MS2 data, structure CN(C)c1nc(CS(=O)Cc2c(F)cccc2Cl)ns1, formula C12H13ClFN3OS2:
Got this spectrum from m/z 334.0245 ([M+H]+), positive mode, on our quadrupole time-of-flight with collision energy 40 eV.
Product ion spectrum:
71.0605 0.09, 143.0066 0.07, 143.0518 1.00
